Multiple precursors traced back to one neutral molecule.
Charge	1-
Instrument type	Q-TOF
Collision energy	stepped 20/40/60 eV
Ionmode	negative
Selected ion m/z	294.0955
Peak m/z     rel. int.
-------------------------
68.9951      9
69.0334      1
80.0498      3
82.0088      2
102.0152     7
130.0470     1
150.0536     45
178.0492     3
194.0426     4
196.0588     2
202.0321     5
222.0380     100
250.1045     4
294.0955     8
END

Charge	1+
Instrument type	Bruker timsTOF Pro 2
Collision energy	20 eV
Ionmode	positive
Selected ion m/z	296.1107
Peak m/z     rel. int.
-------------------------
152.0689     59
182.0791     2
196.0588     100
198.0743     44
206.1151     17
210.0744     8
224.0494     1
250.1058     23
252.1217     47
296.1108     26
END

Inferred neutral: 295.1028 from 294.0955 as [M-H]-, 295.1034 from 296.1107 as [M+H]+
FORMULA: C12H16F3NO4
FRAGMENTS: from the [M-H]- precursor, 222.0380 C8H7F3NO3-; 202.0321 C8H6F2NO3-; 150.0536 C6H7F3N-; 102.0152 C4H2F2N-; 68.9951 CF3-
SMILES: O=C(O)C1CC(C(F)(F)F)CCN1C(=O)OCC1CC1
